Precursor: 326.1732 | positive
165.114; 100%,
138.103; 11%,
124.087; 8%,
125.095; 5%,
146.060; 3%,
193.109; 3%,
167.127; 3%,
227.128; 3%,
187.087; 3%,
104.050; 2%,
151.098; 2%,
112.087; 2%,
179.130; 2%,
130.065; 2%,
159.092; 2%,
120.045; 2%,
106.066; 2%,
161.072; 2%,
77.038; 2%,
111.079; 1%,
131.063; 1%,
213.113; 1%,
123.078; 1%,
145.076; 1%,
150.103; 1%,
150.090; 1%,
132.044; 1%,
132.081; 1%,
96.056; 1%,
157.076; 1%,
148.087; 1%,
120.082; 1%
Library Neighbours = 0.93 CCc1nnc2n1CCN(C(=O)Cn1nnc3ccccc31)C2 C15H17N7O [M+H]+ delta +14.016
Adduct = [M+H]+
Formula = C16H19N7O
Fragments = 193.109 C9H13N4O+; 165.114 C8H13N4+; 138.103 C7H12N3+; 124.087 C6H10N3+
Groups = amide, benzene ring
Smiles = CC(C)c1nnc2n1CCN(C(=O)Cn1nnc3ccccc31)C2
Instrument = Bruker timsTOF Pro 2
Collision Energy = 40 eV
Ccs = 171.2
